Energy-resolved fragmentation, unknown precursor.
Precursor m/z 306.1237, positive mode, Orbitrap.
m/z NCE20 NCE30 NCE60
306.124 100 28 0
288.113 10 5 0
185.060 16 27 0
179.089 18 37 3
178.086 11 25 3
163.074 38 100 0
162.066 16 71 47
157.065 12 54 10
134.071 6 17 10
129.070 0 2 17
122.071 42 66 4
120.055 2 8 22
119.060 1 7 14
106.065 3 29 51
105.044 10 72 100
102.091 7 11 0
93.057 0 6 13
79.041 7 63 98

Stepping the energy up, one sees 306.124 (C18H16N3O2+) lose its lead to 105.044 (C6H5N2+).
In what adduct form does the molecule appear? [M+H]+. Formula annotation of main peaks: 185.060 C12H9O2+, 163.074 C8H9N3O+, 162.066 C8H8N3O+, 157.065 C11H9O+, 134.071 C7H8N3+, 129.070 C10H9+, 122.071 C6H8N3+, 120.055 C6H6N3+. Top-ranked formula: C18H15N3O2. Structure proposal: O=C(COc1cccc2ccccc12)NN=Cc1cccnc1.
